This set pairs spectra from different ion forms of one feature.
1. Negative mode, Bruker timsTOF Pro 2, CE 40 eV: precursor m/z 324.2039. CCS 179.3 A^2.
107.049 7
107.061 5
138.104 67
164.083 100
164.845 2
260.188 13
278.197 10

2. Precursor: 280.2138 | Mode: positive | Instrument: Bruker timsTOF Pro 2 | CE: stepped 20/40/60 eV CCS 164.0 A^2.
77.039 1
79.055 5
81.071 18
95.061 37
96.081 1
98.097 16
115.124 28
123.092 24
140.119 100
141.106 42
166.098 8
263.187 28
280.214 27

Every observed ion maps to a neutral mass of 279.2057 from 324.2039 as [M+HCOO]-, 279.2065 from 280.2138 as [M+H]+.
Formula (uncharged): C14H25N5O. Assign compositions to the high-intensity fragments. from the [M+HCOO]- precursor, 278.197 C14H24N5O-, 260.188 C14H22N5-, 164.083 C8H10N3O-, 138.104 C7H12N3-, 107.049 C7H7O-. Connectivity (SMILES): Cc1[nH]ncc1CCCNC(=O)NC1CCCC1CN.
